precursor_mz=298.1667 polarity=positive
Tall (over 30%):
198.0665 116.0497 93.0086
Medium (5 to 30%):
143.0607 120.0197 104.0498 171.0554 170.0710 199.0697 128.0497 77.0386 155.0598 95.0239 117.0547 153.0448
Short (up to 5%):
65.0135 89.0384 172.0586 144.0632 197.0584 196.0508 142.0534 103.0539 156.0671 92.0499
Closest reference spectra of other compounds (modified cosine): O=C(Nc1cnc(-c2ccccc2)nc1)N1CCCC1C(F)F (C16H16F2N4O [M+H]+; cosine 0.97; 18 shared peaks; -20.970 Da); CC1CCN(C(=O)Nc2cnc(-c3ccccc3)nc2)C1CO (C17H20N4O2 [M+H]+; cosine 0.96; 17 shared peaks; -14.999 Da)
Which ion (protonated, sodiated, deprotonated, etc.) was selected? [M+H]+
Anyone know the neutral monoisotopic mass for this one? 297.1590
Which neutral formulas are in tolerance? C16H19N5O (+1.6 ppm), C12H24FNO6 (+2.2 ppm), C16H27NS2 (+3.1 ppm); 19 CHNOPSFCl formulas within 10 ppm
Determine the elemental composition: C16H19N5O
Structurally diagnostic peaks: 77.0386 = phenyl
Structure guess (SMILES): CN(C)C1CN(C(=O)Nc2cnc(-c3ccccc3)nc2)C1
Which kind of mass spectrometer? Bruker timsTOF Pro 2
Collision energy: 60 eV
CCS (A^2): 178.4
